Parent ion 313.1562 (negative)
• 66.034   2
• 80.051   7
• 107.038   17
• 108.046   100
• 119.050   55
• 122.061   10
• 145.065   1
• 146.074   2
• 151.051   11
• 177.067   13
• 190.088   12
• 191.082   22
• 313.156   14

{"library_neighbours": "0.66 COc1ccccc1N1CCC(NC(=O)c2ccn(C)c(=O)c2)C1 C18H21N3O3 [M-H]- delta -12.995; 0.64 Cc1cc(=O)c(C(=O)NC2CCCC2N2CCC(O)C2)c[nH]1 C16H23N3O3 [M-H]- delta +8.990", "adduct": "[M-H]-", "formula": "C18H22N2O3", "fragments": "191.082 C10H11N2O2-; 190.088 C11H12NO2-; 177.067 C9H9N2O2-; 151.051 C7H7N2O2-; 122.061 C7H8NO-; 119.050 C8H7O-; 108.046 C6H6NO-; 107.038 C6H5NO-", "smiles": "COc1ccc(CCC(C)NC(=O)c2cc(C)nc(O)c2)cc1", "instrument": "Bruker timsTOF Pro 2", "collision_energy": "40 eV", "ccs": "175.2"}
